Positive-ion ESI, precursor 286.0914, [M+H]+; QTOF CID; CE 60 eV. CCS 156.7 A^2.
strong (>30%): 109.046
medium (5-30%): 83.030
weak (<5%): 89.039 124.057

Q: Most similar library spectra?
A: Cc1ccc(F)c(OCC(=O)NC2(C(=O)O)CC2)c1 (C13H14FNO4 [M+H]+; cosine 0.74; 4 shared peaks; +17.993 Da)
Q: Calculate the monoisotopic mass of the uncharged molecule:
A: 285.0835
Q: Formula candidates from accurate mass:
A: C13H16FNO3S (+2.2 ppm), C14H9F2N5 (+5.3 ppm), C11H13F2N5S (-6.5 ppm); 27 CHNOPSFCl formulas within 10 ppm
Q: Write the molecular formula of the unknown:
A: C13H16FNO3S
Q: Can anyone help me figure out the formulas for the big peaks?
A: 109.046 C7H6F+
Q: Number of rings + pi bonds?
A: 6
Q: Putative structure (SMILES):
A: CC(=O)N(Cc1ccccc1F)C1CCS(=O)(=O)C1
